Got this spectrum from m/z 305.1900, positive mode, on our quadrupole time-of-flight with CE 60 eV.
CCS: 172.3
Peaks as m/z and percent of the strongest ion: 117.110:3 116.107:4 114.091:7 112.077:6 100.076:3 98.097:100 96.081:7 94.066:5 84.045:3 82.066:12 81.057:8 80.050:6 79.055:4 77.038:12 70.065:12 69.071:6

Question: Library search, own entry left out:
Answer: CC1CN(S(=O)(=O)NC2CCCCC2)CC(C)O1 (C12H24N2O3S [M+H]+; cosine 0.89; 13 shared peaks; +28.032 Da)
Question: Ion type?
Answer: [M+H]+
Question: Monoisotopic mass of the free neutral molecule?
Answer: 304.1821
Question: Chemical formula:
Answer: C14H28N2O3S
Question: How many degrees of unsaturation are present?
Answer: 2
Question: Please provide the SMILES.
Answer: CC1CN(S(=O)(=O)NC2CCCC(C)C2C)CC(C)O1
